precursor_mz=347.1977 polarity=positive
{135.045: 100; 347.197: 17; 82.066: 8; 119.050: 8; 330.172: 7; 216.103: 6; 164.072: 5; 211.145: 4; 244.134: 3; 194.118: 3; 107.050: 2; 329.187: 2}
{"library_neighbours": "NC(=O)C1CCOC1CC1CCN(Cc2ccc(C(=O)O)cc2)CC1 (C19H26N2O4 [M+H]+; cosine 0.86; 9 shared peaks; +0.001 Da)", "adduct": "[M+H]+", "candidate_formulas": "C19H26N2O4 (+3.4 ppm), C17H28F2N2OS (+4.0 ppm), C15H28FN4O2P (-8.6 ppm); 38 CHNOPSFCl formulas within 10 ppm", "formula": "C19H26N2O4", "fragments": "135.045 C8H7O2+; 119.050 C8H7O+; 82.066 C5H8N+", "rdbe": "8", "groups": "carboxylic acid, amide, tertiary amine, benzene ring, piperidine", "smiles": "NC(=O)C1CCOC1CC1CCN(Cc2cccc(C(=O)O)c2)CC1", "instrument": "Bruker timsTOF Pro 2", "collision_energy": "40 eV", "ccs": "176.2"}
